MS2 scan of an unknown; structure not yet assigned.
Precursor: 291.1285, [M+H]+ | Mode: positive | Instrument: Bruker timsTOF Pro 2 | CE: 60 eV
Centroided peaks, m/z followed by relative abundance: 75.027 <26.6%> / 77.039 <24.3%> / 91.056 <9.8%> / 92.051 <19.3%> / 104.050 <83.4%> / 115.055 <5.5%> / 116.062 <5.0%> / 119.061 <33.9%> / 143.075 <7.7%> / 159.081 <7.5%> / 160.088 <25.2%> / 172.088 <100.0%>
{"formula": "C14H18N4OS", "groups": "amide, thioether, benzene ring", "smiles": "CSC(C)C(=O)NCCc1nc(-c2ccccc2)n[nH]1", "name": "2-(methylsulfanyl)-N-[2-(3-phenyl-1H-1,2,4-triazol-5-yl)ethyl]propanamide"}
